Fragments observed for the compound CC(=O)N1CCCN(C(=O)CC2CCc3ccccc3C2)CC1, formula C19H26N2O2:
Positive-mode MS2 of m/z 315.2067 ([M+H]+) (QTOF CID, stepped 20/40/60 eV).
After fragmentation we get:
315.207 20
273.197 2
143.118 100
129.070 60
128.062 14
127.055 5
126.092 2
101.108 14
100.076 23
84.081 2
Ion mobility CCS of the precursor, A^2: 172.4
